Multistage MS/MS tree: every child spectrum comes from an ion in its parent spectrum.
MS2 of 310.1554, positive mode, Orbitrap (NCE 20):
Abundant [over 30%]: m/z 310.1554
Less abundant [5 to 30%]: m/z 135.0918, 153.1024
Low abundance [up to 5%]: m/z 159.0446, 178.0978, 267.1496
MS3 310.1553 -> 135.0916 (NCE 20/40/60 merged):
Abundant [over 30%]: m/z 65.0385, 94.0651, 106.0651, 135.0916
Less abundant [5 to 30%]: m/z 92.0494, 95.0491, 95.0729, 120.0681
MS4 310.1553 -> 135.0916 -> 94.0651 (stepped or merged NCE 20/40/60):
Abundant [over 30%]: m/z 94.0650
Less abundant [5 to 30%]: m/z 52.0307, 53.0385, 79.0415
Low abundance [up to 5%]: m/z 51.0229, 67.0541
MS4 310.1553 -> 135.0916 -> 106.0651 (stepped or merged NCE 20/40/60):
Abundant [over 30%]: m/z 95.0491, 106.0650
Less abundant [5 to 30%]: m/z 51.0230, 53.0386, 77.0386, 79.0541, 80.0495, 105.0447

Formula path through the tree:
C18H20N3O2+ -(C10H9NO2)-> C8H11N2+ -(C2H3N)-> C6H8N+
C18H20N3O2+ -(C10H9NO2)-> C8H11N2+ -(CH3N)-> C7H8N+
Precursor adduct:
[M+H]+
Which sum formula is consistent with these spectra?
C18H19N3O2
Structure, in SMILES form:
Cc1c(C(=O)NCc2cccc(N(C)C)n2)oc2ccccc12
